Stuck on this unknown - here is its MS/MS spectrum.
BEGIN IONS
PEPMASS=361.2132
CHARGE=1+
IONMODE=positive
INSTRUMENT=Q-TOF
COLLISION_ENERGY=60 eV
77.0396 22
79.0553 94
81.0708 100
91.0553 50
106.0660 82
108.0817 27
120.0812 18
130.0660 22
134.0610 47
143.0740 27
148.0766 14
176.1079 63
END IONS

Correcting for [M+H]+, the parent compound comes out at 361.2132 - 1.0073 = 360.2059 Da.
Tolerance 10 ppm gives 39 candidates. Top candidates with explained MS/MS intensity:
C20H28N2O4 +2.8 ppm, 100%
C18H25FN6O -4.1 ppm, 100%
C20H29ClN4 -6.0 ppm, 100%
The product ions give C20H28N2O4 and C20H29ClN4 the same support; formula: C20H28N2O4 (+2.8 ppm, RDBE 8).
Which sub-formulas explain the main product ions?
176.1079 C11H14NO+, loss of C9H15NO3
134.0610 C8H8NO+, loss of C12H21NO3
108.0817 C7H10N+, loss of C13H19NO4
106.0660 C7H8N+, loss of C13H21NO4
91.0553 C7H7+, loss of C13H22N2O4; benzyl/tropylium
81.0708 C6H9+, loss of C14H20N2O4
79.0553 C6H7+, loss of C14H22N2O4
Product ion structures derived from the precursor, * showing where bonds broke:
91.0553 *Cc1cccc(*)c1
81.0708 *CCC1(*)CCC1
ID: COCCC1(C(=O)NCc2cccc(NC(=O)C3CCCO3)c2)CCC1  FORMULA: C20H28N2O4
